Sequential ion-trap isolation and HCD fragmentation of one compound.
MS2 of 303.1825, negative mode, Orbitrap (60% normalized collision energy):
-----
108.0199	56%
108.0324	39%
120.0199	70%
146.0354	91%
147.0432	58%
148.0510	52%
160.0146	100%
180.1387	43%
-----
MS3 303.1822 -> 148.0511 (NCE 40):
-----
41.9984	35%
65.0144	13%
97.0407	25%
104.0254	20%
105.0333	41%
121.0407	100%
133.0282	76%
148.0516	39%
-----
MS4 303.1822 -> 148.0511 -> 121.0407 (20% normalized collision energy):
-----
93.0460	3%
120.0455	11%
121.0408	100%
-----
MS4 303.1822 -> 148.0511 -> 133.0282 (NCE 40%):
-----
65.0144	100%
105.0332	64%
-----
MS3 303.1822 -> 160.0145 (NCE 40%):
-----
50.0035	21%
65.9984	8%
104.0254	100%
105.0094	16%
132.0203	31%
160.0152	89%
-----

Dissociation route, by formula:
C16H23N4O2- -(C9H17NO)-> C7H6N3O- -(CHN)-> C6H5N2O-
C16H23N4O2- -(C9H17NO)-> C7H6N3O- -(CH3)-> C6H3N3O-
C16H23N4O2- -(C9H21N)-> C7H2N3O2-
{"adduct": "[M-H]-", "formula": "C16H24N4O2", "smiles": "C(C(C)C)N(CC(C)C)C(=O)c1c(C)nn2cc[nH]c(=O)c12"}
